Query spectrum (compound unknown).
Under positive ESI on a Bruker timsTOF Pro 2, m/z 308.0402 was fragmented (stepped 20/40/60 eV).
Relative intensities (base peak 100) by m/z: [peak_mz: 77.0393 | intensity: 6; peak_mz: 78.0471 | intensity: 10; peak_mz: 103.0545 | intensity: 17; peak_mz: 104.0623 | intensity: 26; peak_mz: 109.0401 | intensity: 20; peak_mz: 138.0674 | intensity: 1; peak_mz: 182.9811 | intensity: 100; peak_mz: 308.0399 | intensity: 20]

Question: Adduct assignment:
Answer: [M+H]+
Question: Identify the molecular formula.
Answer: C13H14BrN3O
Question: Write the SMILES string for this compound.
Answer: Cc1cccc(CNC(=O)c2cnn(C)c2)c1Br
